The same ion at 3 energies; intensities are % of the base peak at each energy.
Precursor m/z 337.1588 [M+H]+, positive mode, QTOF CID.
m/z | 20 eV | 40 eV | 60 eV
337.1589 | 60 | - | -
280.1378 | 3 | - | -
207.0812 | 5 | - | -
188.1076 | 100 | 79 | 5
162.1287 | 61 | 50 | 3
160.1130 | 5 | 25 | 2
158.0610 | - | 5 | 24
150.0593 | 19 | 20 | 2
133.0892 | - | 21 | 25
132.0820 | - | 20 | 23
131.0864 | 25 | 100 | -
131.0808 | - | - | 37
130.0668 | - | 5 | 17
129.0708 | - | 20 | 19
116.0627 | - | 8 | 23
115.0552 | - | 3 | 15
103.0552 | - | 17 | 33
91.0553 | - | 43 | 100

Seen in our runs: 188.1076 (C12H14NO+) tops the low-energy scan, 91.0553 (C7H7+) tops the high-energy scan.
Peak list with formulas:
188.1076 C12H14NO+; 162.1287 C11H16N+; 160.1130 C11H14N+; 158.0610 C10H8NO+; 150.0593 C5H12NO2S+; 133.0892 C9H11N+; 132.0820 C9H10N+; 131.0864 C10H11+
Which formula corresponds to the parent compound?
C17H24N2O3S
Give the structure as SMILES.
C(=O)(NCC1CCCS1(=O)=O)N(C)CC1(c2ccccc2)CC1
